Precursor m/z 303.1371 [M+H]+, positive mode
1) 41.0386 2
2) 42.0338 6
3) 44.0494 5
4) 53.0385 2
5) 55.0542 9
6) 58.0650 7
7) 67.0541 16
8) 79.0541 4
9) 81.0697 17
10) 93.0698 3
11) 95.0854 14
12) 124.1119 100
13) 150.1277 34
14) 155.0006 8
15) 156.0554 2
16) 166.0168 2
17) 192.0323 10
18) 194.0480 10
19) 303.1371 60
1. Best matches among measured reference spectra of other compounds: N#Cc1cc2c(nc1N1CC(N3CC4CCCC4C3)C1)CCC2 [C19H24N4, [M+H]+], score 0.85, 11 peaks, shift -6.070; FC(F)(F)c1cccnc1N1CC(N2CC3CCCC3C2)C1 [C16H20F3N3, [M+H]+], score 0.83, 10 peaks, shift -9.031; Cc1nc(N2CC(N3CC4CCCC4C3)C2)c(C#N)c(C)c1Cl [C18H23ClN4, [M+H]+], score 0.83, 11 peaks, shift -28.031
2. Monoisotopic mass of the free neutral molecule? 302.1298
3. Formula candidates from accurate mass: C16H19ClN4 (0.0 ppm), C12H24ClFO5 (+0.6 ppm), C16H18F4O (+1.5 ppm), C13H20ClFN4O (-3.8 ppm); 17 CHNOPSFCl formulas within 5 ppm
4. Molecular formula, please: C16H19ClN4
5. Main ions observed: 150.1277 C10H16N+, 124.1119 C8H14N+, 95.0854 C7H11+, 81.0697 C6H9+, 67.0541 C5H7+
6. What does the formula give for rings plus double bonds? 9
7. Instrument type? Orbitrap ID-X, MSn scans merged into one pseudo-MS2
8. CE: stepped or merged NCE 20/30/40/60
